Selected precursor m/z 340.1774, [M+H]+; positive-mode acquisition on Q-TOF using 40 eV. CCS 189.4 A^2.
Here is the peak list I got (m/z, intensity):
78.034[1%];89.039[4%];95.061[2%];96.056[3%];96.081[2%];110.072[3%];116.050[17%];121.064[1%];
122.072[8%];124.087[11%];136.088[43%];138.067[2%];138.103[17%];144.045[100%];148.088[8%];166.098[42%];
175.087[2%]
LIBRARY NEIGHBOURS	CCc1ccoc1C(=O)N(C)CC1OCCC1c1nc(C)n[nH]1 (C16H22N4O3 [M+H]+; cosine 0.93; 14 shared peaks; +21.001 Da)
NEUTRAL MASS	339.1695
FORMULA	C18H21N5O2
FRAGMENTS	166.098 C8H12N3O+, 144.045 C9H6NO+, 136.088 C7H10N3+
SMILES	c1cc(C)c(C#N)cc1C(=O)N(C)CC1OCCC1c1nc(C)n[nH]1
